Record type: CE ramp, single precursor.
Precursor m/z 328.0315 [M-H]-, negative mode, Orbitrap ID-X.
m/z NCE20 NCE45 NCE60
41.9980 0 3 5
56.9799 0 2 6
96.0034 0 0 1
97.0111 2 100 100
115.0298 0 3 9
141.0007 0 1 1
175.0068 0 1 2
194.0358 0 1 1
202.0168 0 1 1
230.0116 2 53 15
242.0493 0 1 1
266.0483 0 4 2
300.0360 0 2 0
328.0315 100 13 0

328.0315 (C16H11ClN3OS-) rules the low-energy spectrum, and 97.0111 (C5H5S-) rules the high-energy one.
1. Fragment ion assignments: 230.0116 C11H5ClN3O-, 97.0111 C5H5S-
2. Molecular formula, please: C16H12ClN3OS
3. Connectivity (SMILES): Cc1ccc(C(=O)Nc2cnc(-c3cccc(Cl)c3)nc2)s1
4. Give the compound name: N-[2-(3-chlorophenyl)pyrimidin-5-yl]-5-methylthiophene-2-carboxamide
